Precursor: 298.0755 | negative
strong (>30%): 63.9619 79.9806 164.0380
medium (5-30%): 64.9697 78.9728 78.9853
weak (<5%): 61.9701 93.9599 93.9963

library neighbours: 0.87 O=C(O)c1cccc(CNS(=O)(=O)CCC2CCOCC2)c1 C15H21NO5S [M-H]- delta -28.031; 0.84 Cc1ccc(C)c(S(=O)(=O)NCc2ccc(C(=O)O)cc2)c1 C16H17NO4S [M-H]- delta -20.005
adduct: [M-H]-
candidate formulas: C13H17NO5S (+0.1 ppm), C8H16Cl2FN7 (-0.2 ppm), C11H19F2NO2S2 (+0.8 ppm), C15H14N3O2P (+1.4 ppm), C8H12F3N5O4 (-4.6 ppm); 18 CHNOPSFCl formulas within 5 ppm
formula: C13H17NO5S
smiles: O=C(O)c1cccc(CNS(=O)(=O)CC2CCCO2)c1
instrument: Orbitrap ID-X
collision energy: 60% (normalized)
